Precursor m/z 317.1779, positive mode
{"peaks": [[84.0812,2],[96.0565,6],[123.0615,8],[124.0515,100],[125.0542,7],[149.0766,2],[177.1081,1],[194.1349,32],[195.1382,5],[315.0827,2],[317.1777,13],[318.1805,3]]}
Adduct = [M+H]+
Formula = C17H21FN4O
Fragments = 194.1349 C12H17FN+, 124.0515 C5H6N3O+, 123.0615 C8H8F+
Smiles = Cc1cc(F)ccc1C1CCN(C(=O)Nc2ccnn2C)CC1
Name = 4-(4-fluoro-2-methylphenyl)-N-(1-methyl-1H-pyrazol-5-yl)piperidine-1-carboxamide
Instrument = Bruker timsTOF Pro 2
Collision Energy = 20/40/60 eV combined
Ccs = 185.6
